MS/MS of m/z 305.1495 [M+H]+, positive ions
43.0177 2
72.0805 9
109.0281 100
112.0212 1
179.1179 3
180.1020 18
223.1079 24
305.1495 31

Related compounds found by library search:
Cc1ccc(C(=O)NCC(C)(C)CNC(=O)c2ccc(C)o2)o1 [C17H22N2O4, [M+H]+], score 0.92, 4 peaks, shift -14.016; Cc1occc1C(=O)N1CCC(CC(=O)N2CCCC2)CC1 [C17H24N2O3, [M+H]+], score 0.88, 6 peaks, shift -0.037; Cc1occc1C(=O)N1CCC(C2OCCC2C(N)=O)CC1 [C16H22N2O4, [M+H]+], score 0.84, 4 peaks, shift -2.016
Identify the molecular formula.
C16H20N2O4
Identify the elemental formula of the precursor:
C16H21N2O4+
Give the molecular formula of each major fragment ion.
223.1079 C11H15N2O3+; 180.1020 C10H14NO2+; 109.0281 C6H5O2+; 72.0805 C4H10N+
Structural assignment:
N(CCCCNC(=O)c1ccoc1C)C(=O)c1ccoc1C
Instrument:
Orbitrap ID-X
CE:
merged NCE 15/20/30/60
